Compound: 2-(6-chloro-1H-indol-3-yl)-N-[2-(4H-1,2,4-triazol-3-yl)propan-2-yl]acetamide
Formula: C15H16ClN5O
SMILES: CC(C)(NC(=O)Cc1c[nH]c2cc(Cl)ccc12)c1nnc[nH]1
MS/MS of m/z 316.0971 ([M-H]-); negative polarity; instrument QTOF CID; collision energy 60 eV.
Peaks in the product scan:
68.026 3 C2H2N3-
92.026 3 C4H2N3-
108.057 100 C5H6N3-
125.083 36 C5H9N4-
162.012 4 C9H5ClN-
164.027 13 C9H7ClN-
